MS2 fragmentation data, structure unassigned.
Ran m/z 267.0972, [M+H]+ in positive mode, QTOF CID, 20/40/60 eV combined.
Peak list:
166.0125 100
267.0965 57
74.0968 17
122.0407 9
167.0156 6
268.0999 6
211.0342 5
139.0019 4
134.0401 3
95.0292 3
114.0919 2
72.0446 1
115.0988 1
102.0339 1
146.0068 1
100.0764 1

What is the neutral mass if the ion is [M+H]+? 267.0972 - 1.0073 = 266.0899 Da.
26 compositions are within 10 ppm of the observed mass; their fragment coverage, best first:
C13H15FN2OS +3.8 ppm, 92%
C6H12F2N8S +9.6 ppm, 90%
C12H14N2O5 -1.3 ppm, 83%
The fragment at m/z 100.0764 argues against C6H12F2N8S, since only C13H15FN2OS gives a fit, namely C5H10NO+.
Since C13H15FN2OS explains more fragment intensity than any rival, it was chosen (+3.8 ppm, RDBE 7).
Which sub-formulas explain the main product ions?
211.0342 C9H8FN2OS+, loss of butene (C4H8)
166.0125 C8H5FNS+, loss of C5H11NO
139.0019 C7H4FS+, loss of C6H12N2O
122.0407 C7H5FN+, loss of C6H11NOS
74.0968 C4H12N+, loss of C9H4FNOS
Observed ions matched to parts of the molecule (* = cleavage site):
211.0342 *NC(=O)CSc1ccc(C#N)cc1F
166.0125 *CSc1ccc(C#N)cc1F
139.0019 *CSc1ccc(*)cc1F
122.0407 *c1ccc(C#N)cc1F
Assigned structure CC(C)CNC(=O)CSc1ccc(C#N)cc1F; molecular formula C13H15FN2OS.
Isomeric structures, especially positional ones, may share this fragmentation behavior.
